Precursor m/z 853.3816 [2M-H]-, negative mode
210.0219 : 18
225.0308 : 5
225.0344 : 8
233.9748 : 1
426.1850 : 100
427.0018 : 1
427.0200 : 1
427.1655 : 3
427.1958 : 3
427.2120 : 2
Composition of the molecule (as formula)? C23H29N3O3S. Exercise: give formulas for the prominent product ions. 210.0219 C9H8NO3S-. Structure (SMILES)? CC1CCN(C(CNS(=O)(=O)c2ccc3c(c2)CCC(=O)N3)c2ccccc2)CC1. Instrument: Bruker timsTOF Pro 2. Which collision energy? stepped 20/40/60 eV. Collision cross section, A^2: 292.0.
